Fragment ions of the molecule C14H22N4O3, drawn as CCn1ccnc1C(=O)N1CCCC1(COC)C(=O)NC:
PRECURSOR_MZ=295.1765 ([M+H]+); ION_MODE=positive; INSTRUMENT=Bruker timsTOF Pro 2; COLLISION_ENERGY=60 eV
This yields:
BEGIN PEAKS
68.014   9.8
78.035   2.9
80.051   5.9
82.066   23.8
85.066   2.5
95.025   86.7
95.061   9.6
97.077   2.9
98.061   7.9
109.077   2.7
114.092   14.8
123.056   100.0
141.067   3.5
148.089   3.4
176.083   18.5
204.114   4.8
END PEAKS
CCS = 163.2
